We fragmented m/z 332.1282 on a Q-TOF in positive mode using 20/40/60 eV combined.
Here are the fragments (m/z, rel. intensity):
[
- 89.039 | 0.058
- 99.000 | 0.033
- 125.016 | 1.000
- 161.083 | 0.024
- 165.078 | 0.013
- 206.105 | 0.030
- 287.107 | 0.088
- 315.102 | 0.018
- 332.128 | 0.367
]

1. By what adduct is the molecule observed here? [M+H]+
2. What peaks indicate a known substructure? 125.016 = chlorobenzyl
3. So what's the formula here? C16H18ClN5O
4. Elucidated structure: NC(=O)c1cncc(N2CCN(Cc3ccc(Cl)cc3)CC2)n1
5. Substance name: 6-{4-[(4-chlorophenyl)methyl]piperazin-1-yl}pyrazine-2-carboxamide
